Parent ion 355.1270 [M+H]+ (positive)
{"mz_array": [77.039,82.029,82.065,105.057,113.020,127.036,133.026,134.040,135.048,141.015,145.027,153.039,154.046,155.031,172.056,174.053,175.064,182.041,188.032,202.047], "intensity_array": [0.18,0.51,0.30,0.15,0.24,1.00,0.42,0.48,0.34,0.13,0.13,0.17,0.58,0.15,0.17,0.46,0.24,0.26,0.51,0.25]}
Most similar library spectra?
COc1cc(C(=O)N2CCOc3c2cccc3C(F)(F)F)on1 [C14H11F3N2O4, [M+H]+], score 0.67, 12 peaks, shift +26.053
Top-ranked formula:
C17H17F3N2O3
Which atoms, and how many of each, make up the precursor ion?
C17H18F3N2O3+
Major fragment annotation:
105.057 C7H7N+; 82.065 C5H8N+; 82.029 C4H4NO+; 77.039 C6H5+
Which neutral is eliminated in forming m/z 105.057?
C10H11F3NO3
Double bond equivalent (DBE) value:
9
Please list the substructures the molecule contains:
amide; benzene ring; trifluoromethyl
Tentative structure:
Cc1noc(C(C)C)c1C(=O)N1CCOc2c1cccc2C(F)(F)F
Which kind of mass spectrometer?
Bruker timsTOF Pro 2
Energy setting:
60 eV
CCS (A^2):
175.6
